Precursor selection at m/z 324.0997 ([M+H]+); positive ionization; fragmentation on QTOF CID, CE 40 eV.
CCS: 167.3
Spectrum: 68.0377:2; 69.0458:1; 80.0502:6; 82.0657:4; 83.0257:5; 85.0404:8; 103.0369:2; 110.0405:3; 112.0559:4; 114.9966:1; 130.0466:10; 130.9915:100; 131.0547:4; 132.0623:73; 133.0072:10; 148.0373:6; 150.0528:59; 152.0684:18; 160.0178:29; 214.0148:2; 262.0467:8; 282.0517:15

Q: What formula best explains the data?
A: C12H16F3N3O2S
Q: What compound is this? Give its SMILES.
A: CC(C)n1cc(S(=O)(=O)N2CC=C(C(F)(F)F)CC2)cn1
